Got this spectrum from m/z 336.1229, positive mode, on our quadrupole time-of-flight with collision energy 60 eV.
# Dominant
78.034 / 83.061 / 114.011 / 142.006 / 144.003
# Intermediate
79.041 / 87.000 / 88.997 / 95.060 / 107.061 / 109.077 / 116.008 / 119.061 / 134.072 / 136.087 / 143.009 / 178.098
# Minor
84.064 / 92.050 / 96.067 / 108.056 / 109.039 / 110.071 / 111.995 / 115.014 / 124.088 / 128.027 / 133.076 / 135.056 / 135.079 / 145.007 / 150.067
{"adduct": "[M+H]+", "fragments": "178.098 C9H12N3O+; 142.006 C6H5ClNO+; 136.087 C7H10N3+; 114.011 C5H5ClN+; 109.077 C6H9N2+; 95.060 C5H7N2+; 83.061 C4H7N2+; 78.034 C5H4N+", "formula": "C15H18ClN5O2", "rdbe": "9", "smiles": "Cn1cc(Cl)cc1C(=O)NC1CCC(=O)NC1c1cncn1C"}
